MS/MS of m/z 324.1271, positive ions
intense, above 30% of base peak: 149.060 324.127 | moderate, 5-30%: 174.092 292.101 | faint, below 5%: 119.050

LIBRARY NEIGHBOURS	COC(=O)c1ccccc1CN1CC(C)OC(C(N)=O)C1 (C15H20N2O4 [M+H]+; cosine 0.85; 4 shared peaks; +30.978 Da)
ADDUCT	[M+H]+
FORMULA	C16H21NO4S
FRAGMENTS	292.101 C15H18NO3S+, 174.092 C11H12NO+, 149.060 C9H9O2+
NEUTRAL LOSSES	CH4O (methanol) to 292.101
GROUPS	ester; sulfone; methoxy; tertiary amine; benzene ring
SMILES	COC(=O)c1ccccc1CN(C1CC1)C1CCS(=O)(=O)C1
NAME	methyl 2-{[cyclopropyl(1,1-dioxo-1lambda6-thiolan-3-yl)amino]methyl}benzoate
INSTRUMENT	Bruker timsTOF Pro 2
COLLISION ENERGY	20 eV
CCS	169.0
